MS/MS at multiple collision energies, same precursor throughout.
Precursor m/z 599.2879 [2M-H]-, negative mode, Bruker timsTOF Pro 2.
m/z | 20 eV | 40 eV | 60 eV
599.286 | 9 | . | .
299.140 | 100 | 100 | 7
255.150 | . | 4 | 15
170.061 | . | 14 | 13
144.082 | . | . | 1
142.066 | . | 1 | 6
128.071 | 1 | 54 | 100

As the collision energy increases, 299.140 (C17H19N2O3-) gives way to 128.071 (C6H10NO2-) as the dominant ion.
fragments	299.140 C17H19N2O3-, 255.150 C16H19N2O-, 170.061 C11H8NO-, 128.071 C6H10NO2-
formula	C17H20N2O3
name	1-[2-(7-methyl-1H-indol-3-yl)acetyl]piperidine-3-carboxylic acid
smiles	Cc1cccc2c(CC(=O)N3CCCC(C(=O)O)C3)c[nH]c12
